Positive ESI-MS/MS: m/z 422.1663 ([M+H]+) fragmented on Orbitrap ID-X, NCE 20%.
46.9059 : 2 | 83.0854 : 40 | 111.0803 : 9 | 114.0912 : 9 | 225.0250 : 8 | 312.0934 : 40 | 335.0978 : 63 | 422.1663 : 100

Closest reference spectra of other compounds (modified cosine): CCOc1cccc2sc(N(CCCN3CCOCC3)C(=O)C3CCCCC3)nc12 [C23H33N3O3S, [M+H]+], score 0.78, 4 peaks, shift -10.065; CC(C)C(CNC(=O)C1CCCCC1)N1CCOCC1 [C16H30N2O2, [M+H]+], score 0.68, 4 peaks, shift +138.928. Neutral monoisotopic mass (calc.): 421.1591. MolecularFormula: C21H28ClN3O2S. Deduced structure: Cc1c(Cl)ccc2sc(N(CCN3CCOCC3)C(=O)C3CCCCC3)nc12.
